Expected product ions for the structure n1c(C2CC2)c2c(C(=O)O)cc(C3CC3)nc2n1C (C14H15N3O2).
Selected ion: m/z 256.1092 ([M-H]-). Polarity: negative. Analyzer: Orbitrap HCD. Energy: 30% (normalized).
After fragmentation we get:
TALL (>30%):
197.096, 212.119
MEDIUM (5-30%):
143.061, 256.109
SHORT (<5%):
196.088
